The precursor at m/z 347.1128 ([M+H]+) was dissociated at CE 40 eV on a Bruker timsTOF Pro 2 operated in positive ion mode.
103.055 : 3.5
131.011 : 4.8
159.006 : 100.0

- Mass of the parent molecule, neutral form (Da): 346.1041
- Formula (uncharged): C17H13F3N4O
- Write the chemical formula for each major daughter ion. 159.006 C7H2F3O+, 131.011 C6H2F3+
- Which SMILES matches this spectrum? c1ccc(C(Cn2cncn2)NC(=O)c2cc(F)c(F)c(F)c2)cc1
